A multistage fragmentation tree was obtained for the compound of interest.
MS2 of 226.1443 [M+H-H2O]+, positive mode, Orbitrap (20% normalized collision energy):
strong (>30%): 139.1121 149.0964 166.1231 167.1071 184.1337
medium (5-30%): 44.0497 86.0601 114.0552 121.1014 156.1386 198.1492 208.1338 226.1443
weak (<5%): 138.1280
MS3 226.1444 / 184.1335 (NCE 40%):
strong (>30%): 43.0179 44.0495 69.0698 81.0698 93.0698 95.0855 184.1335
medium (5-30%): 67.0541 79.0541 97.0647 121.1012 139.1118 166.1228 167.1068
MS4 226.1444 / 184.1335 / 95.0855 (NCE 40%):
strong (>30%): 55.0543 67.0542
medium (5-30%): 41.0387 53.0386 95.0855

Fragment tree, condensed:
C12H20NO3+, minus C2H2O gives C10H18NO2+, minus C3H7NO2 gives C7H11+
formula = C12H21NO4
name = 8-acetamido-2-methyl-7-oxononanoic acid
smiles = CC(NC(C)=O)C(=O)CCCCC(C)C(=O)O
